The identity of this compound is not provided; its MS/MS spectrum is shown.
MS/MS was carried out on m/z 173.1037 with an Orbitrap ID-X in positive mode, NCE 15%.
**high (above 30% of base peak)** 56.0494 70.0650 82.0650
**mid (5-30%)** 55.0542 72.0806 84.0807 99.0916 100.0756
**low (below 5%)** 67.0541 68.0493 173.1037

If [M+H]+ is correct, the neutral compound is 173.1037 - 1.0073 = 172.0964 Da.
Formula: C6H12N4O2 | error +2.3 ppm | RDBE 3 | only hit within 5 ppm
Here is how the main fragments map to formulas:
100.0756 C5H10NO+, loss of CH3N3O
84.0807 C5H10N+, loss of CH3N3O2
82.0650 C5H8N+, loss of CH5N3O2
72.0806 C4H10N+, loss of C2H3N3O2
70.0650 C4H8N+, loss of C2H5N3O2
68.0493 C4H6N+, loss of C2H7N3O2
67.0541 C5H7+, loss of CH6N4O2
56.0494 C3H6N+, loss of C3H7N3O2
55.0542 C4H7+, loss of C2H6N4O2
Q: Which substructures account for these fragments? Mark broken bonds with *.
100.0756 *CCCC(N)C(*)=O
84.0807 *CCCCC(*)N
82.0650 *CCCCC(*)N
72.0806 *CCCC(*)N
These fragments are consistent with azidonorleucine, C6H12N4O2 ([N-]=[N+]=NCCCCC(N)C(=O)O).
